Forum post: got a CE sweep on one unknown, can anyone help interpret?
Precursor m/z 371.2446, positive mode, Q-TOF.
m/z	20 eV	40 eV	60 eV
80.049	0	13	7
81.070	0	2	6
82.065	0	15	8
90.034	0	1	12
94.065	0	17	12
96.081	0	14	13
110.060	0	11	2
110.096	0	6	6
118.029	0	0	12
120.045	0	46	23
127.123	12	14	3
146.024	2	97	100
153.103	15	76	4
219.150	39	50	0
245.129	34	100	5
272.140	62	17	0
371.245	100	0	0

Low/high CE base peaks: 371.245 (C21H31N4O2+) / 146.024 (C8H4NO2+).
1. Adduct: [M+H]+
2. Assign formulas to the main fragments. 272.140 C15H18N3O2+, 245.129 C14H17N2O2+, 219.150 C13H19N2O+, 153.103 C8H13N2O+, 146.024 C8H4NO2+, 127.123 C7H15N2+, 120.045 C7H6NO+, 118.029 C7H4NO+
3. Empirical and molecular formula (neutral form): C21H30N4O2
4. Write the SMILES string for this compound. CC1CCCCN1C(=O)c1ccc(NC(=O)N2CC3CCNCC3C2)cc1
